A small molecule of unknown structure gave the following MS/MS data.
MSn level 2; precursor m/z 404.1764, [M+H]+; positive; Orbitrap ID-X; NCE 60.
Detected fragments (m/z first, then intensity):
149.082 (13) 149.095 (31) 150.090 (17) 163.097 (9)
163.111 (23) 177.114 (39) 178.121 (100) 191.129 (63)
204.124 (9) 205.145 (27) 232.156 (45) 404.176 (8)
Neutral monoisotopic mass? 403.1678
What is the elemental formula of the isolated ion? C19H26N5O3S+
Which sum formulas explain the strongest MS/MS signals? 232.156 C12H18N5+; 205.145 C11H17N4+; 191.129 C10H15N4+; 178.121 C9H14N4+; 177.114 C9H13N4+; 150.090 C7H10N4+; 149.095 C8H11N3+; 149.082 C7H9N4+
Composition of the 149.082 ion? C7H9N4+
How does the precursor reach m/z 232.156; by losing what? C7H8O3S
Which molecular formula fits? C19H25N5O3S
Determine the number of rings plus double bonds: 10
Functional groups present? methoxy, sulfonamide, benzene ring, piperazine
Putative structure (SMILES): CCC1CN2C=NC(N3CCN(S(=O)(=O)c4cccc(OC)c4)CC3)=CC2=N1
Compound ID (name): 1-{2-ETHYL-2H,3H-IMIDAZO[1,2-C]PYRIMIDIN-7-YL}-4-(3-METHOXYBENZENESULFONYL)PIPERAZINE
